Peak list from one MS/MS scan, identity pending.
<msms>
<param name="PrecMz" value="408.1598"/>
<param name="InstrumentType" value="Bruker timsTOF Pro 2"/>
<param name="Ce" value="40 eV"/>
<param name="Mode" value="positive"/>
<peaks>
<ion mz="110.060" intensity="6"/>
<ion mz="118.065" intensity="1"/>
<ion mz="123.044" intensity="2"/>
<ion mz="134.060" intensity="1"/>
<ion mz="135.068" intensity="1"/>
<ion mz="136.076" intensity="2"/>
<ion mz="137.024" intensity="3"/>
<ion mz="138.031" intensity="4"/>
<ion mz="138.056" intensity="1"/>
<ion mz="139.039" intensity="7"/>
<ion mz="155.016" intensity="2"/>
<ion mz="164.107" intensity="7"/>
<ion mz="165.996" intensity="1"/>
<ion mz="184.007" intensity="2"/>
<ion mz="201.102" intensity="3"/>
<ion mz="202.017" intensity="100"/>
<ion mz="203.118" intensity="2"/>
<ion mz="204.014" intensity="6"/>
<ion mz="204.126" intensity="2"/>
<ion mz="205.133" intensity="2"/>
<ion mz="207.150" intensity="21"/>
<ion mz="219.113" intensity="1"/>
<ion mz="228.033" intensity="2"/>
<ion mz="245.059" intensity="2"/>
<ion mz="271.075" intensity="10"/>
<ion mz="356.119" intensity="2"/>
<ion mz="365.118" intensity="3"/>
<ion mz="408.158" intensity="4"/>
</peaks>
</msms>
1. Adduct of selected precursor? [M+H]+
2. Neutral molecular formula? C19H25N3O5S
3. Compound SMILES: O=S(N)(=O)c1c(C)oc(C)c1C(=O)N1CCN(c2ccccc2OCC)CC1
